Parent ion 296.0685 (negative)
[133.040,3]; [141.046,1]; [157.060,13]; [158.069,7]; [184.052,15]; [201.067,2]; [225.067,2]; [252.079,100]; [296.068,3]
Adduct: [M-H]-
Neutral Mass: 297.0750
Formula: C15H11N3O4
Precursor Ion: C15H10N3O4-
Rdbe: 12
Smiles: O=C(Nc1ccc(-n2ccc(C(=O)O)n2)cc1)c1ccoc1
Instrument: Bruker timsTOF Pro 2
Collision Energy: stepped 20/40/60 eV
Ccs: 170.1
